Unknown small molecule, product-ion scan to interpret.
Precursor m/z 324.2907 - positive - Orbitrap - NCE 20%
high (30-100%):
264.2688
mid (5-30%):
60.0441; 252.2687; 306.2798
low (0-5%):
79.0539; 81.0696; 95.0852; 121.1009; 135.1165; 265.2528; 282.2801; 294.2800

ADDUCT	[M+H-H2O]+
NEUTRAL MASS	341.2930
PRECURSOR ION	C20H38NO2+
FRAGMENTS	306.2798 C20H36NO+; 264.2688 C18H34N+; 252.2687 C17H34N+
NEUTRAL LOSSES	H2O (water) to 306.2798
DIAGNOSTIC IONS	264.2688 = d18:1 sphingoid base
FORMULA	C20H39NO3
RDBE	2
CLASS	Sphingolipids / Ceramides
GROUPS	amide, alcohol, long alkyl chain
SMILES	CCCCCCCCCCCCCC=CC(O)C(CO)NC(C)=O
NAME	N-acetylsphingosine
